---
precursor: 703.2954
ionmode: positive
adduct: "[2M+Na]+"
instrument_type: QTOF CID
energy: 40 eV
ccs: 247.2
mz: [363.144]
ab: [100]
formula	C18H20N4O3
precursor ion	C36H40N8NaO6+
